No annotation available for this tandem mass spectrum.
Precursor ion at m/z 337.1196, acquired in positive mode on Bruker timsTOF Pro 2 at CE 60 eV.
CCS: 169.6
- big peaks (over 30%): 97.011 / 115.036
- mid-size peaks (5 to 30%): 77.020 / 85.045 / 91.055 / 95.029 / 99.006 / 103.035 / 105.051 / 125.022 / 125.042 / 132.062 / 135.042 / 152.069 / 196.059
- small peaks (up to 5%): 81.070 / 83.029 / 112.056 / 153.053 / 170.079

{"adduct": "[M+H]+", "formula": "C14H19F3N2O2S", "smiles": "CC(Cc1cccs1)NC(=O)N1CCC(O)(C(F)(F)F)CC1"}
